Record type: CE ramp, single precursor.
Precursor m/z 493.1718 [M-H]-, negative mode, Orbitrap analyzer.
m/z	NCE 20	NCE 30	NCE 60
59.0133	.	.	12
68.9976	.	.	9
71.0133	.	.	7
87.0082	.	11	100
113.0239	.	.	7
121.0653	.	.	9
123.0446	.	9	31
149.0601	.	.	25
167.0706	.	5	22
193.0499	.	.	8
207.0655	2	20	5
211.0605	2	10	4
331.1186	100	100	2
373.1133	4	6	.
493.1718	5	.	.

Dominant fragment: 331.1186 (C18H19O6-) at low energy, 87.0082 (C3H3O3-) at high energy.
fragments: 331.1186 C18H19O6-, 207.0655 C11H11O4-, 167.0706 C9H11O3-, 149.0601 C9H9O2-, 123.0446 C7H7O2-, 87.0082 C3H3O3-, 59.0133 C2H3O2-
formula: C24H30O11
smiles: CC1C(=O)CC2C(C(=O)OCCc3ccc(O)cc3)=COC(OC3OC(CO)C(O)C(O)C3O)C12
name: Syringopicroside
reported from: Syringa reticulata
